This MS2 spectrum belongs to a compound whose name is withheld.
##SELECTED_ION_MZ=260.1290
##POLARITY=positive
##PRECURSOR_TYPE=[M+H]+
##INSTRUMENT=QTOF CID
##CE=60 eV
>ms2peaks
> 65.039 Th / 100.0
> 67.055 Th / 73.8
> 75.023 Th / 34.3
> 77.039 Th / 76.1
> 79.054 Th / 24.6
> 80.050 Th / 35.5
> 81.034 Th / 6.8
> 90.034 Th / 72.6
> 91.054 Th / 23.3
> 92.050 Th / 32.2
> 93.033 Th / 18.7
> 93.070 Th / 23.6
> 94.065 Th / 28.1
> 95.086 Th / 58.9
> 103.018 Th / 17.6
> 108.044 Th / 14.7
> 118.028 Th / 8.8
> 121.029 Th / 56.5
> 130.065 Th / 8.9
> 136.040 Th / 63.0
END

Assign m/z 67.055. C5H7+. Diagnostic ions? 77.039 = phenyl. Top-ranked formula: C15H17NO3. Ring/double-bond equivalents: 8. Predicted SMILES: O=C(O)c1cccc(NC(=O)C2CCC=CCC2)c1. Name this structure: 3-(cyclohept-4-ene-1-amido)benzoic acid.
